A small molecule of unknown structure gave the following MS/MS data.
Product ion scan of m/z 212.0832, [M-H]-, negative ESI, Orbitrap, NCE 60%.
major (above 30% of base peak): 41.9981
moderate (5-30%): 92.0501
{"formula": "C12H11N3O", "smiles": "O=C(NNc1ccccc1)c1ccncc1"}
